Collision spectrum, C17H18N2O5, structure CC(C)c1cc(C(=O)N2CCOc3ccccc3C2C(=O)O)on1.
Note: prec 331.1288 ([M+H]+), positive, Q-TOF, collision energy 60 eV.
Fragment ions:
68.014 [100][C3H2NO+] 72.045 [16][C3H6NO+] 77.039 [17][C6H5+] 84.045 [2][C4H6NO+] 91.055 [6][C7H7+] 93.067 [4] 93.072 [2][C7H9+] 103.054 [3][C8H7+] 105.034 [14][C7H5O+] 107.050 [6][C7H7O+] 110.061 [4][C6H8NO+] 121.066 [4][C8H9O+] 131.050 [12][C9H7O+] 133.029 [6][C8H5O2+] 138.056 [3][C7H8NO2+] 139.051 [7][C6H7N2O2+] 146.060 [3][C9H8NO+] 148.076 [22][C9H10NO+]
CCS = 176.4
